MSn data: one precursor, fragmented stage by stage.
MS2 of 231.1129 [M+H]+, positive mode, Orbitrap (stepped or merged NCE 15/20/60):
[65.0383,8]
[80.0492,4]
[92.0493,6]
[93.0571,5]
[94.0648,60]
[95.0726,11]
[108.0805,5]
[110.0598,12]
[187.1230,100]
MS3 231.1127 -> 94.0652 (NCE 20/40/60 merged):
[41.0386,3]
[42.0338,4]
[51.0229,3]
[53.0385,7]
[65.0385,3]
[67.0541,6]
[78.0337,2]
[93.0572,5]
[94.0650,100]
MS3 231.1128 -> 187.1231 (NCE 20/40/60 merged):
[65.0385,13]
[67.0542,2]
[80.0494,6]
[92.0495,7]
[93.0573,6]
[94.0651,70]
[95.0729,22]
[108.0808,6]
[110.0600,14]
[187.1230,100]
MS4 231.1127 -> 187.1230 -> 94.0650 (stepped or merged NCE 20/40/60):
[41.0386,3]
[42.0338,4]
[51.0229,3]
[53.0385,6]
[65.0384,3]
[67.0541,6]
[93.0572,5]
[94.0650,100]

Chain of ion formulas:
C13H15N2O2+ -(C7H7NO2)-> C6H8N+
C13H15N2O2+ -(CO2)-> C12H15N2+ -(C6H7N)-> C6H8N+
FORMULA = C13H14N2O2
SMILES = Cc1cc(C(=O)O)c(C)n1Cc1ccccn1
